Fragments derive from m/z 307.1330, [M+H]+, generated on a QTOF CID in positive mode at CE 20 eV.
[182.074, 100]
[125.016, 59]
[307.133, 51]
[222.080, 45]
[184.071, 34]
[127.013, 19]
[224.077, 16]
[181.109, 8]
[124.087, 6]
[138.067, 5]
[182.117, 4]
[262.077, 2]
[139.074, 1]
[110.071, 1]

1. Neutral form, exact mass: 306.1247
2. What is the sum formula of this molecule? C15H19ClN4O
3. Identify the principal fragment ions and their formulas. 182.117 C8H14N4O+; 182.074 C10H13ClN+; 181.109 C8H13N4O+; 138.067 C6H8N3O+; 125.016 C7H6Cl+
4. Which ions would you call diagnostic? 125.016 = chlorobenzyl
5. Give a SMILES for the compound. CCN(CC(=O)Nc1ccn(C)n1)Cc1ccc(Cl)cc1
